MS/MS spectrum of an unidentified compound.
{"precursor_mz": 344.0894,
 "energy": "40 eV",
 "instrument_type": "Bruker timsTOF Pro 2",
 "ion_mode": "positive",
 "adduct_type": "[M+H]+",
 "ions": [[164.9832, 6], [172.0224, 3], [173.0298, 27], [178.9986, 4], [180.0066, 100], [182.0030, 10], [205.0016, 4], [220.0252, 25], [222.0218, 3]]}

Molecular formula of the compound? C17H17N3OS2. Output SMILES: c1cc(SC)ccc1-c1csc(Cn2c(C)cc(C)nc2=O)n1.
